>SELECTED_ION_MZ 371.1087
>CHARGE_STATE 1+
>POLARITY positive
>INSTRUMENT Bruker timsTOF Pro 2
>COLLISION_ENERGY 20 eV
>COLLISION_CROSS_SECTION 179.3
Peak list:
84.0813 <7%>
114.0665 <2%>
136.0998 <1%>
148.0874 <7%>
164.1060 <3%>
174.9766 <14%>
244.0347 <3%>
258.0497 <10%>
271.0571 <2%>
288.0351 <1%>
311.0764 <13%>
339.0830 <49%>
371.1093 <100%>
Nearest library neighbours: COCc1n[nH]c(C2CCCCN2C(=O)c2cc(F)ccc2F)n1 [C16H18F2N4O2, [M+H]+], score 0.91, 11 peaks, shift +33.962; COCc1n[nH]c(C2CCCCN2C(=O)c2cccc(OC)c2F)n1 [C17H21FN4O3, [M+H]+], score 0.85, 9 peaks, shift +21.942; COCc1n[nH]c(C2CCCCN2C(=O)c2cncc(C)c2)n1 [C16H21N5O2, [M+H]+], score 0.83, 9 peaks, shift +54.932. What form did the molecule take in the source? [M+H]+. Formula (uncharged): C16H17ClF2N4O2. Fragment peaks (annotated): 339.0830 C15H14ClF2N4O+; 258.0497 C12H11ClF2NO+; 174.9766 C7H2ClF2O+; 148.0874 C8H10N3+; 84.0813 C5H10N+. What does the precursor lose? CH4O (methanol) to 339.0830. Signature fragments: 84.0813 = tetrahydropyridinium (piperidine type). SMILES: COCc1n[nH]c(C2CCCCN2C(=O)c2cc(F)c(F)cc2Cl)n1. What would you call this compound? 1-(2-chloro-4,5-difluorobenzoyl)-2-[3-(methoxymethyl)-1H-1,2,4-triazol-5-yl]piperidine.
